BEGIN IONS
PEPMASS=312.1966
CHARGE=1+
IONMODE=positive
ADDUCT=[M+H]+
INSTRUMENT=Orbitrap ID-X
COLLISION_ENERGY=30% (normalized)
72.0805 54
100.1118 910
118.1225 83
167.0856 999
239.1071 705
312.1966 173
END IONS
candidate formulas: C13H25N7S (+0.3 ppm), C17H26FNO3 (-1.1 ppm), C12H27ClFN5O (+1.6 ppm), C11H27FN5O2P (+2.2 ppm), C20H25NO2 (+2.6 ppm); 11 CHNOPSFCl formulas within 5 ppm
formula: C20H25NO2
class: Benzene and substituted derivatives / Diphenylmethanes
smiles: CCN(CC)CCOC(=O)C(c1ccccc1)c1ccccc1
name: adiphenine
